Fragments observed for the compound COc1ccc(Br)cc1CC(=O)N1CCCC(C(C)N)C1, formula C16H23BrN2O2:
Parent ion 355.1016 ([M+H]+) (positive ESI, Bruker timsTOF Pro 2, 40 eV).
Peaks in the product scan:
92.0625 3
112.1124 45
120.0571 2
129.1384 3
168.9650 18
170.9808 7
198.9760 100
338.0759 4
